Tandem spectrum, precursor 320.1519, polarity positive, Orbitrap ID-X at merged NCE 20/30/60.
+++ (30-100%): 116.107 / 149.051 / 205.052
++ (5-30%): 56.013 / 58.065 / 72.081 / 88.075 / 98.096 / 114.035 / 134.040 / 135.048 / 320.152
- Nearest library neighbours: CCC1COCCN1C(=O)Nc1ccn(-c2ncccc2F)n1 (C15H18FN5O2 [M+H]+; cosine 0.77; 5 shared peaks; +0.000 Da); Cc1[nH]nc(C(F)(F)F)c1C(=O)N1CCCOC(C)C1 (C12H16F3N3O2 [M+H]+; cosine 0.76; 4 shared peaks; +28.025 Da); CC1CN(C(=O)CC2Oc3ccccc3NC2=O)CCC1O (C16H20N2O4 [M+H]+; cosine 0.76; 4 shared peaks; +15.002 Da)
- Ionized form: [M+H]+
- Top-ranked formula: C15H18FN5O2
- Top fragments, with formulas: 205.052 C9H6FN4O+; 116.107 C6H14NO+; 58.065 C3H8N+
- What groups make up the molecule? urea; pyridine; pyrazole; aryl fluoride
- SMILES: CC1COCCCN1C(=O)Nc1ccn(-c2ncccc2F)n1
